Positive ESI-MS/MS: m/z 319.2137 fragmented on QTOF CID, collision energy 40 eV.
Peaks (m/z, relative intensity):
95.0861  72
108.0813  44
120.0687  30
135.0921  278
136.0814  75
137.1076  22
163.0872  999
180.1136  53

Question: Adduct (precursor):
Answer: [M+H]+
Question: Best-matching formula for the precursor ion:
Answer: C17H27N4O2+
Question: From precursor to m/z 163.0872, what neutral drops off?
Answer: C8H16N2O
Question: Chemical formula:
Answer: C17H26N4O2
Question: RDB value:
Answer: 7
Question: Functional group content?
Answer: amide; pyrimidine
Question: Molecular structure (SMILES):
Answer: CCc1ncnc(CC)c1C(=O)NCC1CCC(C(N)=O)CC1
